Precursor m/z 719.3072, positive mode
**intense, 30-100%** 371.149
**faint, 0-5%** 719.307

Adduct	[2M+Na]+
Formula	C20H20N4O2
Instrument	Bruker timsTOF Pro 2
Collision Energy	20 eV
Ccs	261.1
